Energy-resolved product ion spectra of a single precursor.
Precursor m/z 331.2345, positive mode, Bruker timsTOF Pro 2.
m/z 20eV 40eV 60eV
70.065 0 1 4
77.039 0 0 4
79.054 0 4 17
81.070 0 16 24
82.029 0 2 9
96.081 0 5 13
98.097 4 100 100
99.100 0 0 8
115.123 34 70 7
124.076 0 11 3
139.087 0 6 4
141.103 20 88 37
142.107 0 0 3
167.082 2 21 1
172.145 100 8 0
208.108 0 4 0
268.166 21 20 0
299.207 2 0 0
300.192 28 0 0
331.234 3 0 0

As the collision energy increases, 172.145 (C8H18N3O+) gives way to 98.097 (C6H12N+) as the dominant ion.
{"adduct": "[M+H]+", "fragments": "300.192 C14H26N3O4+, 268.166 C13H22N3O3+, 172.145 C8H18N3O+, 167.082 C8H11N2O2+, 141.103 C7H13N2O+, 124.076 C7H10NO+, 115.123 C6H15N2+, 98.097 C6H12N+", "formula": "C15H30N4O4", "smiles": "CNC(=O)NCC1CCCCN1C(=O)NC(CCOC)COC", "name": "N-(1,4-dimethoxybutan-2-yl)-2-{[(methylcarbamoyl)amino]methyl}piperidine-1-carboxamide"}
